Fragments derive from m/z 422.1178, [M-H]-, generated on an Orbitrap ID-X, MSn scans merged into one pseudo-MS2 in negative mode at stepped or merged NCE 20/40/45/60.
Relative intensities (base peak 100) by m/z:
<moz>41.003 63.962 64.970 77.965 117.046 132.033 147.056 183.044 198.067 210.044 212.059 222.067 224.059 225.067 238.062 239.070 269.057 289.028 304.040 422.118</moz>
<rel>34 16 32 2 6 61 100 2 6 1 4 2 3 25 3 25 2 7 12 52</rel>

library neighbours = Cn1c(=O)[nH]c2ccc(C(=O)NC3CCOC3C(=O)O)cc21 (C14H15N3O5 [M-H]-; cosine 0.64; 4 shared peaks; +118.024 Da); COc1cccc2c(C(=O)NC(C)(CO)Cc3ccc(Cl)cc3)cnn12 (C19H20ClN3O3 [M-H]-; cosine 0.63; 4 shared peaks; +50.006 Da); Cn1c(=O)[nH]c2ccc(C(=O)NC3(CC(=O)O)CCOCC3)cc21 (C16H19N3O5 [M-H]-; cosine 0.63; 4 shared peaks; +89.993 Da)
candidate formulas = C14H17N9O7 (0.0 ppm), C15H31Cl2NO6S (+0.4 ppm), C22H21N3O4S (-0.5 ppm), C14H21Cl2F2N9 (-3.4 ppm); 104 CHNOPSFCl formulas within 5 ppm
formula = C22H21N3O4S
fragments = 225.067 C13H9N2O2-, 132.033 C7H4N2O-, 64.970 HO2S-, 63.962 O2S-, 41.003 C2HO-
smiles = Cc1ccc(CNS(=O)(=O)c2ccc3c(c2)C(=O)N(C)c2ncccc2O3)cc1C
